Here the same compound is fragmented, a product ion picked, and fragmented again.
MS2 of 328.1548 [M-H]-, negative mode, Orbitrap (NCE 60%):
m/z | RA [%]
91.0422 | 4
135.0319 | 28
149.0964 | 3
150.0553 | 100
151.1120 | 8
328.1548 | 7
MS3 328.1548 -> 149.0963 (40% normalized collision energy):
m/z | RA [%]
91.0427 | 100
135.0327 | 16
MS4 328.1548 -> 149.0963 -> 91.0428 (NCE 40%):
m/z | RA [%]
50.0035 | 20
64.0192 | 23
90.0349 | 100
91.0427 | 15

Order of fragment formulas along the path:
C19H22NO4- -(C9H9NO3)-> C10H13O-
{"formula": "C19H23NO4", "smiles": "C1CC2(C(=O)Nc3ccc(C(=O)OC)cc3)CC(=O)C1(C)C2(C)C"}
